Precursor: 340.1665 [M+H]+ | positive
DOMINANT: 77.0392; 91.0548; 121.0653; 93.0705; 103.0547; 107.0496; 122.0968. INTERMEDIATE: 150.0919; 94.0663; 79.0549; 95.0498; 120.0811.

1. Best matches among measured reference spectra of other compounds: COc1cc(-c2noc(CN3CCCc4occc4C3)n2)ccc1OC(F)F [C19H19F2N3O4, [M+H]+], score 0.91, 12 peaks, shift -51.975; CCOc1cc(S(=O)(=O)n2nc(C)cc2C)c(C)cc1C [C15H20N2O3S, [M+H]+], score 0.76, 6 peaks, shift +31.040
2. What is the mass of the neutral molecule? 339.1583
3. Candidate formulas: C19H21N3O3 (+2.7 ppm), C9H19F6N7 (-4.1 ppm), C10H26N7O2PS (-4.1 ppm), C19H24ClF2N (+7.9 ppm); 45 CHNOPSFCl formulas within 10 ppm
4. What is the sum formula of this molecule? C19H21N3O3
5. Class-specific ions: 77.0392 = phenyl
6. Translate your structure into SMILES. COc1cc(-c2noc(CN3CCCc4occc4C3)n2)ccc1C
7. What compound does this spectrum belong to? 5-({4H,5H,6H,7H,8H-furo[3,2-c]azepin-5-yl}methyl)-3-(3-methoxy-4-methylphenyl)-1,2,4-oxadiazole
8. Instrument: Bruker timsTOF Pro 2
9. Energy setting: 60 eV
10. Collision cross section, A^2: 189.6
